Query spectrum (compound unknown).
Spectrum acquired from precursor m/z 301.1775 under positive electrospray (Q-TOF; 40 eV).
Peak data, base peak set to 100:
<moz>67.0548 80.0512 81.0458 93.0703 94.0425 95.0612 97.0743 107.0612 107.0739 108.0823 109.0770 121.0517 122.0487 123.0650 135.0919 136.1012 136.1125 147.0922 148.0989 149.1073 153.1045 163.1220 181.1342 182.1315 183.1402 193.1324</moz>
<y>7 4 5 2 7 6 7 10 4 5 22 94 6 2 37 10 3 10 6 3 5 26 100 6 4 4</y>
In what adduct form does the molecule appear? [M+H]+. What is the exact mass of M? 300.1699. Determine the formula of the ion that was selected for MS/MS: C15H21N6O+. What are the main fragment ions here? 181.1342 C10H17N2O+, 135.0919 C8H11N2+, 121.0517 C5H5N4+. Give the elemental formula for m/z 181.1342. C10H17N2O+. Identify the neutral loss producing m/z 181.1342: C5H4N4. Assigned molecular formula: C15H20N6O. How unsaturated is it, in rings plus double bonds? 9. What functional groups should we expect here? aniline nitrogen, nitrile, pyrazole. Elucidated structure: CCn1cc(C2OCCCC2CNc2[nH]ncc2C#N)cn1. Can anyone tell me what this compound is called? 5-({[(2R,3S)-2-(1-ethyl-1H-pyrazol-4-yl)oxan-3-yl]methyl}amino)-1H-pyrazole-4-carbonitrile.
